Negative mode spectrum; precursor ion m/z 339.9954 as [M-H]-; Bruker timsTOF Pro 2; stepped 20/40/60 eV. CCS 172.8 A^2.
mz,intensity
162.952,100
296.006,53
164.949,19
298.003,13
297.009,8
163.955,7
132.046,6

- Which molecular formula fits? C15H10Cl2FNO3
- Does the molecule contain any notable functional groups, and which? carboxylic acid; amide; benzene ring; aryl fluoride; aryl chloride
- Best-matching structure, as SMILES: O=C(O)Cc1ccccc1NC(=O)c1cc(F)c(Cl)cc1Cl
- What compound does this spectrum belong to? 2-[2-(2,4-dichloro-5-fluorobenzamido)phenyl]acetic acid
